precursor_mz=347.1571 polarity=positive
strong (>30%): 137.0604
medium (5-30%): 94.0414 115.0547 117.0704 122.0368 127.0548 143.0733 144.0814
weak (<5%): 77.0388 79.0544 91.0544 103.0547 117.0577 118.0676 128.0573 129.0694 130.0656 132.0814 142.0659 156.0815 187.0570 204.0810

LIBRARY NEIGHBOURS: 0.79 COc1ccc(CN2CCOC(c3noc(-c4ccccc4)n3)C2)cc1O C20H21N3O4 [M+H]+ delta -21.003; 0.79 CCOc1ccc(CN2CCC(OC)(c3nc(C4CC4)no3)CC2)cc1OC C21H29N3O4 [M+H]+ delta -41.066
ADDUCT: [M+H]+
NEUTRAL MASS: 346.1493
CANDIDATE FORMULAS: C19H20F2N2O2 (+1.6 ppm), C12H28FN2O4PS (+2.0 ppm), C11H25ClF2N6S (-5.7 ppm); 66 CHNOPSFCl formulas within 10 ppm
FORMULA: C19H20F2N2O2
DIAGNOSTIC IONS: 91.0544 = benzyl/tropylium, 77.0388 = phenyl
NAME: {[4-(difluoromethoxy)-3-methoxyphenyl]methyl}[2-(1H-indol-3-yl)ethyl]amine
SMILES: COc1cc(CNCCc2c[nH]c3ccccc23)ccc1OC(F)F
INSTRUMENT: Bruker timsTOF Pro 2
COLLISION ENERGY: 60 eV
CCS: 178.1
